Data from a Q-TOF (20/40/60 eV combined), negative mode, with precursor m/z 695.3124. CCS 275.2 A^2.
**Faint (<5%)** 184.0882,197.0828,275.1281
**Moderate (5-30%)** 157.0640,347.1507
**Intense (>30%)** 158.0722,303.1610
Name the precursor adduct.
[2M-H]-
Monoisotopic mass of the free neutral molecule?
348.1586
Which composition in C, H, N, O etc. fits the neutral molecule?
C20H20N4O2
Which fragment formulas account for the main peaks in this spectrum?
347.1507 C20H19N4O2-, 303.1610 C19H19N4-, 158.0722 C9H8N3-, 157.0640 C11H9O-
Deduced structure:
Cc1ccccc1C(C(=O)O)N1CCn2c(nnc2-c2ccccc2)C1
